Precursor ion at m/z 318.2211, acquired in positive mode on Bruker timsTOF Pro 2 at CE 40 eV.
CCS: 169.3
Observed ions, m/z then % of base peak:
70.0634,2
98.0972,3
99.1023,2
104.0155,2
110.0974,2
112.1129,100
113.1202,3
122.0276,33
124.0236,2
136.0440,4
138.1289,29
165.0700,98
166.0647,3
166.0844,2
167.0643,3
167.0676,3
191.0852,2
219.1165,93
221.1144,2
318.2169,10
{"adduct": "[M+H]+", "formula": "C15H31N3O2S", "smiles": "CC1CCN(CC2CCCN(CCCS(N)(=O)=O)C2)CC1"}
